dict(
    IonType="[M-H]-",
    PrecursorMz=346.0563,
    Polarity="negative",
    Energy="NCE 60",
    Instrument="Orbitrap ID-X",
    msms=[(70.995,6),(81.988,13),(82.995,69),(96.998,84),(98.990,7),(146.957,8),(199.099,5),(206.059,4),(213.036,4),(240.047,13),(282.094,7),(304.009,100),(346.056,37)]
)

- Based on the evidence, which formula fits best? C17H17NO3S2
- Canonical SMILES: CC1CCc2oc3ccc(NS(=O)(=O)c4cccs4)cc3c2C1
